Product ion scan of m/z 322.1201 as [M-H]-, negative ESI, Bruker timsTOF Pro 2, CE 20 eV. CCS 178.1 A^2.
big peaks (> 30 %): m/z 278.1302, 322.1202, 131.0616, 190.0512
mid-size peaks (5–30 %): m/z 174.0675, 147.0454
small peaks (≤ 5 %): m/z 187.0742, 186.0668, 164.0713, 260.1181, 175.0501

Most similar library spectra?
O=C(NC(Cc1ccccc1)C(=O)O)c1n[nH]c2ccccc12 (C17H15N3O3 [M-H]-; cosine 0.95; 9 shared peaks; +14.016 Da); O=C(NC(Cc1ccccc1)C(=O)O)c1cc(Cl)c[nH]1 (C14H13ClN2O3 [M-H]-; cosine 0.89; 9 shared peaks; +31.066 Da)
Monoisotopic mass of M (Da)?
323.1270
Determine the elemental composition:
C18H17N3O3
Main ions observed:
278.1302 C17H16N3O-; 190.0512 C10H8NO3-; 174.0675 C9H8N3O-; 147.0454 C9H7O2-; 131.0616 C8H7N2-
What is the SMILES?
c1(C(=O)NC(Cc2ccccc2)C(=O)O)n[nH]c2ccc(C)cc12
